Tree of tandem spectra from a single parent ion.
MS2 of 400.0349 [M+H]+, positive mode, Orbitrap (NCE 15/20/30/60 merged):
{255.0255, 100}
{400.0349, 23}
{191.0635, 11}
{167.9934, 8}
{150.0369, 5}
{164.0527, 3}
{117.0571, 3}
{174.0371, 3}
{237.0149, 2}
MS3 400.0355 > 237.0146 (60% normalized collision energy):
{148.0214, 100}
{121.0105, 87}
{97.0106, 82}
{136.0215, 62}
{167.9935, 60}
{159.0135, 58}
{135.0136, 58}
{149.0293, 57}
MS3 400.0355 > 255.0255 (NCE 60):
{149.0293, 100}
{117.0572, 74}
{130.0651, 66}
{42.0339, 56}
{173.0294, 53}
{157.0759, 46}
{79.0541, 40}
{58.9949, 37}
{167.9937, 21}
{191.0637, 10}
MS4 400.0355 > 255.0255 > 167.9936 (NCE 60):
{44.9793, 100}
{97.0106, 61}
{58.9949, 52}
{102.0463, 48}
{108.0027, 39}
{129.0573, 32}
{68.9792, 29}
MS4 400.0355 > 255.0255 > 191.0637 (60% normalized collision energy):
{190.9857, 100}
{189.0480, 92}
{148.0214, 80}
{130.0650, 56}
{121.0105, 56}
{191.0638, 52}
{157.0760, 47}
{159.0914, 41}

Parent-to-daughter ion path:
C16H16ClFN3O2S2+ -(C6H5ClFN)-> C10H11N2O2S2+ -(O2S)-> C10H11N2S+
1. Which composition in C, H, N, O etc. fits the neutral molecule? C16H15ClFN3O2S2
2. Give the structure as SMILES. Cc1cc(-c2c(C)sc(C)c2S(=O)(=O)Nc2ccc(F)c(Cl)c2)n[nH]1
